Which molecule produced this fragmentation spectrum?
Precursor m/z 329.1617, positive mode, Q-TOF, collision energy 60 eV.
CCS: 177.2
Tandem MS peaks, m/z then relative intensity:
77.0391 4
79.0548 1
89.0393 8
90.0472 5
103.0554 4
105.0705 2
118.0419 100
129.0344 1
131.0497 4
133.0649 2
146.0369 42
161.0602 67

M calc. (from [M+H]+): 329.1617 - 1.0073 = 328.1544 Da
With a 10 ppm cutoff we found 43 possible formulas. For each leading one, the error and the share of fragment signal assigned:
C10H20N10OS +0.6 ppm, 100%
C14H21FN4O4 -0.8 ppm, 100%
C17H20N4O3 +2.7 ppm, 100%
Candidate C17H20N4O3 preferred (+2.7 ppm, RDBE 10); candidates such as C10H20N10OS achieve the same coverage only with more heteroatom kinds.
Given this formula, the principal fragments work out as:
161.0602 C10H9O2+, loss of C7H12N4O
131.0497 C9H7O+, loss of C8H14N4O2
118.0419 C6H4N3+, loss of C11H17NO3
103.0554 C8H7+, loss of C9H14N4O3
90.0472 C7H6+, loss of C10H15N4O3
89.0393 C7H5+, loss of C10H16N4O3
77.0391 C6H5+, loss of C11H16N4O3; phenyl
Putative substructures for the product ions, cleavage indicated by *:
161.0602 *Cc1cc2cc(OC)ccc2o1
131.0497 *Cc1cc2cc(*)ccc2o1
In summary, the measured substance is COc1ccc2oc(CN3CCOC(c4nncn4C)C3)cc2c1, of composition C17H20N4O3.
